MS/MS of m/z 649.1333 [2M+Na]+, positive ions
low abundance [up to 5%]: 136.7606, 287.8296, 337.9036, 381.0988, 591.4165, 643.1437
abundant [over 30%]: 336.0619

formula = C14H16ClNO5
precursor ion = C28H32Cl2N2NaO10+
instrument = Bruker timsTOF Pro 2
collision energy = 40 eV
ccs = 291.9
